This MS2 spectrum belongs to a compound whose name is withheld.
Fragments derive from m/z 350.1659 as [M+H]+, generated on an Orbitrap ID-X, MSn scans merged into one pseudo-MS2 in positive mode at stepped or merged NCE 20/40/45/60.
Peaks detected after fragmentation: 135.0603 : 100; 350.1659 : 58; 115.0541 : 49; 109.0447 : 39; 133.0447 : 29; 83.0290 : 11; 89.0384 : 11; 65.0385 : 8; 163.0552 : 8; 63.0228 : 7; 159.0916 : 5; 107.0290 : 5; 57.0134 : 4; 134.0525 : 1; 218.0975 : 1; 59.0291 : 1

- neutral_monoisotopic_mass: 349.1590
- m/z 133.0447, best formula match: C9H6F+
- Diagnostic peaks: 109.0447 = fluorobenzyl
- Best-fit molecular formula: C21H20FN3O
- What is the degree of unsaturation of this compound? 13
- What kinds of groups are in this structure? amide, benzene ring, imidazole, aryl fluoride
- Give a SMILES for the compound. Cc1nc2ccccc2n1C1CN(C(=O)C2(c3ccc(F)cc3)CC2)C1
